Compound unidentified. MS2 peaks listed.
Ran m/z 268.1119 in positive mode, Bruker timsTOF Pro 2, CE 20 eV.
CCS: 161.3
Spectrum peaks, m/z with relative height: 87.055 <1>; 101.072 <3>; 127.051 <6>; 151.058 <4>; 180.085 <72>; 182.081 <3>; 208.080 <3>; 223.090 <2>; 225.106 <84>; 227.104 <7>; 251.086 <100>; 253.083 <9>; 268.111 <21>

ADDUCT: [M+H]+
PRECURSOR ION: C12H18N3O2S+
FRAGMENTS: 251.086 C12H15N2O2S+, 225.106 C11H17N2OS+, 180.085 C10H14NS+, 151.058 C9H11S+, 127.051 C5H7N2O2+
NEUTRAL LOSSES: H3N (ammonia) to 251.086; CHNO (isocyanic acid) to 225.106
FORMULA: C12H17N3O2S
RDBE: 6
GROUPS: amide; tertiary amine; urea; pyrrolidine; thiophene
SMILES: CC1CC(c2ccsc2)CN1CC(=O)NC(N)=O
NAME: {2-[2-methyl-4-(thiophen-3-yl)pyrrolidin-1-yl]acetyl}urea
